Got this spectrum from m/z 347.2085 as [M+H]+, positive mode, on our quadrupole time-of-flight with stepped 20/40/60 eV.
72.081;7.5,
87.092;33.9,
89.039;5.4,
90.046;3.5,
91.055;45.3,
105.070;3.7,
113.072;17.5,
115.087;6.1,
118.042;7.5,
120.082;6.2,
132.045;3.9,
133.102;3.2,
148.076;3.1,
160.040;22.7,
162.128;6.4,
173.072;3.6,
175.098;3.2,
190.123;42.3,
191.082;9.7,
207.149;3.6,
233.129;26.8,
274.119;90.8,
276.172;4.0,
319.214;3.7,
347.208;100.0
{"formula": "C18H26N4O3", "fragments": "274.119 C14H16N3O3+, 233.129 C13H17N2O2+, 191.082 C10H11N2O2+, 190.123 C12H16NO+, 160.040 C9H6NO2+, 113.072 C5H9N2O+, 91.055 C7H7+, 87.092 C4H11N2+", "rdbe": "8", "name": "2-methyl-N-({4-[methyl(propan-2-yl)carbamoyl]phenyl}methyl)-3-oxopiperazine-1-carboxamide", "smiles": "CC(C)N(C)C(=O)c1ccc(CNC(=O)N2CCNC(=O)C2C)cc1"}
